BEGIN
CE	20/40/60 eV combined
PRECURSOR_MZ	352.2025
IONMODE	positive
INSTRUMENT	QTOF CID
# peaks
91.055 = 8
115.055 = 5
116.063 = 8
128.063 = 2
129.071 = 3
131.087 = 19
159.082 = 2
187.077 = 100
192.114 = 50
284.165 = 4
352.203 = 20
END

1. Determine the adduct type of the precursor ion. [M+H]+
2. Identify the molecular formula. C21H25N3O2
3. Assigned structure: N1(C(=O)c2oc3c(C)ccc(C)c3c2C)CCC(Cn2cccn2)CC1
4. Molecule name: 4-[(1H-pyrazol-1-yl)methyl]-1-(3,4,7-trimethyl-1-benzofuran-2-carbonyl)piperidine
